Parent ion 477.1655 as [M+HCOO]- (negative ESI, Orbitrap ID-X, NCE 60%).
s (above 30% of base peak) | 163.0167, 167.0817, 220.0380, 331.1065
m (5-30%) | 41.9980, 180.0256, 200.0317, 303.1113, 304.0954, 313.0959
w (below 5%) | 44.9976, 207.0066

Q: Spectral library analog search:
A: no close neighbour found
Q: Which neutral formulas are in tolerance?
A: C20H24F4N2O4 (+0.2 ppm), C12H26ClF5N6O3 (-0.5 ppm), C21H34ClO3PS (+4.2 ppm); 98 CHNOPSFCl formulas within 5 ppm
Q: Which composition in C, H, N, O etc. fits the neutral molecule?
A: C20H24F4N2O4
Q: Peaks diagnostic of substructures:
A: 41.9980 = cyanate
Q: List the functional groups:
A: amide; ketone; carbamate; benzene ring; piperidine; trifluoromethyl; aryl fluoride
Q: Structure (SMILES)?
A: CC(C)(C)OC(=O)N1CCC(C(=O)NCC(=O)c2ccc(F)c(C(F)(F)F)c2)CC1
